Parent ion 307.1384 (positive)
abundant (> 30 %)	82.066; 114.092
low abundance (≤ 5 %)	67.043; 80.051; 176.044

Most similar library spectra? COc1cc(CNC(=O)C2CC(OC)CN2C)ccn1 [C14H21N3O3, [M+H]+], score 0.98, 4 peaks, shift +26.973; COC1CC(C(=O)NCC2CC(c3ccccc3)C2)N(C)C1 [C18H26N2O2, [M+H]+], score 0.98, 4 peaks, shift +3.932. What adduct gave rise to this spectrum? [M+H]+. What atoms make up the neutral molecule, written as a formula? C12H17F3N4O2. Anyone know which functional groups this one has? amide; methoxy; tertiary amine; pyrrolidine; pyrazole; trifluoromethyl. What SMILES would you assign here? COC1CC(C(=O)Nc2ccn(CC(F)(F)F)n2)N(C)C1. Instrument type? Bruker timsTOF Pro 2. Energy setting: 40 eV. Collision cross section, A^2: 162.3.
